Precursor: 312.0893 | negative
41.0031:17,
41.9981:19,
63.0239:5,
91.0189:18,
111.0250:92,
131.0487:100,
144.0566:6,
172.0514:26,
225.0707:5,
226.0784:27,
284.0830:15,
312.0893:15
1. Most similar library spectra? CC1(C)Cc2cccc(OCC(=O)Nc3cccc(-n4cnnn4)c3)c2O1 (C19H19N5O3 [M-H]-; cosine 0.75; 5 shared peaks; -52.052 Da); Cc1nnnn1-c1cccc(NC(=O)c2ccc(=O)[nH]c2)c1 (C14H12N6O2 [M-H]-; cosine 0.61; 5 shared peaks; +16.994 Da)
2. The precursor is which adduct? [M-H]-
3. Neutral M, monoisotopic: 313.0975
4. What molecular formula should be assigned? C15H12FN5O2
5. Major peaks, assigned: 111.0250 C6H4FO-, 91.0189 C6H3O-, 63.0239 C5H3-, 41.9981 CNO-, 41.0031 C2HO-
6. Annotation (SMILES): O=C(COc1ccc(F)cc1)Nc1ccc(-n2cnnn2)cc1
7. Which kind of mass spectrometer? Orbitrap ID-X, MSn scans merged into one pseudo-MS2
8. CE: merged NCE 20/30/40/60
